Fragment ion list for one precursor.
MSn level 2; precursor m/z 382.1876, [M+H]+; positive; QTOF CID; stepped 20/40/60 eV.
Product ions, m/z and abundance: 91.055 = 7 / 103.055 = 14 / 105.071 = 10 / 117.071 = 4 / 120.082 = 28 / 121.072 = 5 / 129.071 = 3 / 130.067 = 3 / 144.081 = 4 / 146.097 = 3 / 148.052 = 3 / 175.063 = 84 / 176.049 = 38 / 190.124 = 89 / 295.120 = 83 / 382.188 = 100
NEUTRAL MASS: 381.1801
PRECURSOR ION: C20H24N5O3+
NEUTRAL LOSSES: C4H9NO (morpholine) to 295.120
DIAGNOSTIC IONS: 91.055 = benzyl/tropylium
FORMULA: C20H23N5O3
RDBE: 12
SMILES: Cn1ncc2c(O)c(C(=O)NC(CN3CCOCC3)c3ccccc3)cnc21
